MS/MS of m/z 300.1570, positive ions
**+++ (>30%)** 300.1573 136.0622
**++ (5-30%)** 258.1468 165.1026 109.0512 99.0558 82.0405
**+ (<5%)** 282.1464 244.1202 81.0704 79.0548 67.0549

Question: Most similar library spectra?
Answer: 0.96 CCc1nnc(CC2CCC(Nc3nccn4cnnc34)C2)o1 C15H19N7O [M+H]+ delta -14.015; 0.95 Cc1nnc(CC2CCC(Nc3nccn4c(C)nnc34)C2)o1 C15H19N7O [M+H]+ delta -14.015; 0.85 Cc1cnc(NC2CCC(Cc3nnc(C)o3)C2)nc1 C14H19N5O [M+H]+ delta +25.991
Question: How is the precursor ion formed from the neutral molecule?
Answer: [M+H]+
Question: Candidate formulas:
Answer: C14H17N7O (+0.9 ppm), C11H23F2N3O2S (+6.1 ppm), C16H26ClNS (+7.6 ppm), C8H22ClN7O3 (+8.2 ppm); 26 CHNOPSFCl formulas within 10 ppm
Question: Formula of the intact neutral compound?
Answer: C14H17N7O
Question: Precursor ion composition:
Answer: C14H18N7O+
Question: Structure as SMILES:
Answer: Cc1nnc(CC2CCC(Nc3nccn4cnnc34)C2)o1
Question: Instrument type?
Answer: Bruker timsTOF Pro 2
Question: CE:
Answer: 20/40/60 eV combined
Question: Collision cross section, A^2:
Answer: 166.4
